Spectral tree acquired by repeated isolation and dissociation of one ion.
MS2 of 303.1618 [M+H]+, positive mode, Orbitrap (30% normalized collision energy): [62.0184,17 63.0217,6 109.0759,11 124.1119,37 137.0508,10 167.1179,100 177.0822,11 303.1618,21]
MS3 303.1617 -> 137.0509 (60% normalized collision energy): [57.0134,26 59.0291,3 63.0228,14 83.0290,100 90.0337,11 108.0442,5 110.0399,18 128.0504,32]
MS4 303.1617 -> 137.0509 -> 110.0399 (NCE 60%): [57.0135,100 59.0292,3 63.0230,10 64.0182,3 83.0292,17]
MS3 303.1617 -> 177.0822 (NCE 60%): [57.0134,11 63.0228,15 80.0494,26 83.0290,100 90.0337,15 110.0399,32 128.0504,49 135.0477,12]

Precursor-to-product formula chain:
C16H20FN4O+ -(C9H14N2O)-> C7H6FN2+ -(CHN)-> C6H5FN+
Q: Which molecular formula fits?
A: C16H19FN4O
Q: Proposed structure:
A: CC1CN(C2CC2)CC1NC(=O)c1ncc2c(F)cccn12
